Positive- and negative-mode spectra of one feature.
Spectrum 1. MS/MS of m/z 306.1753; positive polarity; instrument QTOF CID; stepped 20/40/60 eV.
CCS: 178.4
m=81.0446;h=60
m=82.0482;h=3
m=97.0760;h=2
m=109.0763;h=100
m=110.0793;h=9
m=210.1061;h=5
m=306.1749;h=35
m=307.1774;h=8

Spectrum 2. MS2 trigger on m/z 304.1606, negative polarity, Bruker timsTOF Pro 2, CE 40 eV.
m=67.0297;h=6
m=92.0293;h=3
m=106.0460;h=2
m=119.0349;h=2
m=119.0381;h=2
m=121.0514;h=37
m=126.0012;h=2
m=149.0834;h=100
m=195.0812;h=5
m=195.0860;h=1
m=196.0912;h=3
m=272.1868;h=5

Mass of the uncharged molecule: 305.1680 from 306.1753 as [M+H]+, 305.1679 from 304.1606 as [M-H]-.
formula: C15H23N5S
fragments: from the [M-H]- precursor, 67.0297 C3H3N2-
smiles: c1cc(CNc2nnc(CC3CCCCC3)s2)n(CC)n1
